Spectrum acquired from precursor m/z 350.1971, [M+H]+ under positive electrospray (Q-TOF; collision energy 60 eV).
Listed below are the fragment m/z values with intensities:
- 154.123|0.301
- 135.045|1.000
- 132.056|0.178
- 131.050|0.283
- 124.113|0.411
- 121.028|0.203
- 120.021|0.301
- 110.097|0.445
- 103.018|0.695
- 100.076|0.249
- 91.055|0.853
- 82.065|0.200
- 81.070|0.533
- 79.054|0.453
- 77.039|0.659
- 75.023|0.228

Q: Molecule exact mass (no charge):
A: 349.1889
Q: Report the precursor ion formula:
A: C19H28NO5+
Q: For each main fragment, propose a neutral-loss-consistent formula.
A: 135.045 C8H7O2+, 103.018 C7H3O+, 91.055 C7H7+
Q: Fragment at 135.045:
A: C8H7O2+
Q: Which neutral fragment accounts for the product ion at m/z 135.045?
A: C11H21NO3
Q: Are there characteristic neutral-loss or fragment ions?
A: 100.076 = methylene-morpholinium; 77.039 = phenyl
Q: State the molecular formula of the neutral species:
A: C19H27NO5
Q: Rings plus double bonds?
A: 7
Q: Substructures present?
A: ester, alcohol, methoxy, tertiary amine, benzene ring, morpholine
Q: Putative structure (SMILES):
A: COC(=O)c1ccc(OCC(O)CN2CCOC3CCCCC32)cc1
